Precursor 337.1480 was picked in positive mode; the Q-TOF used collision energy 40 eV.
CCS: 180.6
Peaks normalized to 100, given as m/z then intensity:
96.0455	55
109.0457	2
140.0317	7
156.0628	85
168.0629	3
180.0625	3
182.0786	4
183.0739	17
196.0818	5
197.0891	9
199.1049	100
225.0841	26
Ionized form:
[M+H]+
Suggest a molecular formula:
C16H18F2N4O2
Propose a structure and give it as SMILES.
Cc1ocnc1CNC(=O)N1CCN(c2cc(F)ccc2F)CC1
